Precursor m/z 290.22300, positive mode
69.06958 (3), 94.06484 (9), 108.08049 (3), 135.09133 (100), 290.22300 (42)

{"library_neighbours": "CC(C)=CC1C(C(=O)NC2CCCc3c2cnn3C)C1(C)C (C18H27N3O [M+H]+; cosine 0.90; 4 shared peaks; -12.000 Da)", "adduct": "[M+H]+", "neutral_mass": "289.2154", "formula": "C17H27N3O", "fragments": "135.09133 C8H11N2+, 94.06484 C6H8N+", "smiles": "C1(C(=O)NC2CCCc3c2cnn3C)CCCC(C)(C)C1", "instrument": "Orbitrap ID-X", "collision_energy": "merged NCE 20/30/45/60"}
